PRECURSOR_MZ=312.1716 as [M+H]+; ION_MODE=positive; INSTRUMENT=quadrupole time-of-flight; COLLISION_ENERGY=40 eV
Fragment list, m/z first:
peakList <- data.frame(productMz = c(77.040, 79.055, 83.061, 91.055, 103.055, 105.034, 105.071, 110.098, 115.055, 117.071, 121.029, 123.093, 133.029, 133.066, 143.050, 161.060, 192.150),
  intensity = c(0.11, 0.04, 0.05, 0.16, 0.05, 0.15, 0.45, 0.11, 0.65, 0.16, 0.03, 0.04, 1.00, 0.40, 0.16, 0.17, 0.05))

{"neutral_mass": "311.1634", "precursor_ion": "C18H22N3O2+", "fragments": "161.060 C10H9O2+, 133.066 C9H9O+, 133.029 C8H5O2+, 115.055 C9H7+, 105.071 C8H9+", "diagnostic_ions": "105.034 = benzoyl; 77.040 = phenyl", "formula": "C18H21N3O2", "rdbe": "10", "groups": "amide, benzene ring, pyrrolidine, imidazole", "smiles": "Cn1ccnc1C1CCN(C(=O)c2ccccc2OC2CC2)C1"}
